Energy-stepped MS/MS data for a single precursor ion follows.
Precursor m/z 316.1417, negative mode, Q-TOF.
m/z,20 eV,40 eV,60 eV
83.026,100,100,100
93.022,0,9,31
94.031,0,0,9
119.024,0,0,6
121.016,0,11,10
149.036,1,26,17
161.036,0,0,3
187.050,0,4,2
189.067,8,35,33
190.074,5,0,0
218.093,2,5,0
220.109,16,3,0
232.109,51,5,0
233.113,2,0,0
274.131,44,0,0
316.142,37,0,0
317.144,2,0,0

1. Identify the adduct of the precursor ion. [M-H]-
2. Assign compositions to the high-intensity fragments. 274.131 C13H16N5O2-; 232.109 C12H14N3O2-; 220.109 C11H14N3O2-; 189.067 C10H9N2O2-; 149.036 C7H5N2O2-; 83.026 C3H3N2O-
3. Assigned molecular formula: C15H19N5O3
4. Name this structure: 5-(3-{methyl[(5-methyl-1,2,4-oxadiazol-3-yl)methyl]amino}pyrrolidine-1-carbonyl)pyridin-2-ol
5. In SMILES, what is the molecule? Cc1nc(CN(C)C2CCN(C(=O)c3ccc(O)nc3)C2)no1
